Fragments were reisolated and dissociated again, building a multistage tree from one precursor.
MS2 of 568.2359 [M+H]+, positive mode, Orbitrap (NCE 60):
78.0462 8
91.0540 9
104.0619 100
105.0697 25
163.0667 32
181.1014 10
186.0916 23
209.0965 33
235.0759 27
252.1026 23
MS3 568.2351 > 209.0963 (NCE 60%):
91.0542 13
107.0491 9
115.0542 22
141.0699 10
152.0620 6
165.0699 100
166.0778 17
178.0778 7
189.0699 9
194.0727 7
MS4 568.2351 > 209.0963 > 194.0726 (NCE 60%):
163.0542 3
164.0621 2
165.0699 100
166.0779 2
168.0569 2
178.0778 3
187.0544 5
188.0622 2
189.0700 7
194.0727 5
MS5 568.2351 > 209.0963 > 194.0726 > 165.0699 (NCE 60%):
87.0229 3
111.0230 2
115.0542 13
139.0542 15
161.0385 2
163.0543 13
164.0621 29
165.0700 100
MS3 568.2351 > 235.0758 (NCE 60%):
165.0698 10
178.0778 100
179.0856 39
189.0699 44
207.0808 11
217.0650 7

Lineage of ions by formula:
C32H31FN5O4+ -(C17H18FN5O3)-> C15H13O+ -(CH3)-> C14H10O+ -(CHO)-> C13H9+
C32H31FN5O4+ -(C16H20FN5O2)-> C16H11O2+
Question: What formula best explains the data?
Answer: C32H30FN5O4
Question: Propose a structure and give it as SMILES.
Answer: N#Cc1ccc(N2CCN(Cc3ccc(COc4cccc5c4CN(C4CCC(=O)NC4=O)C5=O)cc3)CC2)c(F)c1
Question: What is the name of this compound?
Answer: Mezigdomide
